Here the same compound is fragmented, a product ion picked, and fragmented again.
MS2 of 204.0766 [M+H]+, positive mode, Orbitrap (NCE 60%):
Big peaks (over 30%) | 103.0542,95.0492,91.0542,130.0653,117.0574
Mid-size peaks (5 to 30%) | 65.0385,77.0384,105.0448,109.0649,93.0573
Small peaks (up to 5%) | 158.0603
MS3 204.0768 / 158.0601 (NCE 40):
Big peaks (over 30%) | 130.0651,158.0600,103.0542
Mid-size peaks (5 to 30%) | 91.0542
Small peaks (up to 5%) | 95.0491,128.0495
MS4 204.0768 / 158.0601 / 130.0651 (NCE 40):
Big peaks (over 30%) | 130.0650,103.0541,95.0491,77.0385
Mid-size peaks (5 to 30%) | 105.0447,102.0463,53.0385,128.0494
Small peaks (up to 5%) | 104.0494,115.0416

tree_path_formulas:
C10H10N3O2+, minus H2N2O gives C10H8NO+, minus CO gives C9H8N+
Chemical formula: C10H9N3O2
Q: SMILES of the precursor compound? Cc1cccc(-n2cc(C(=O)O)nn2)c1
So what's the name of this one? 1-(3-methylphenyl)-1H-1,2,3-triazole-4-carboxylic acid
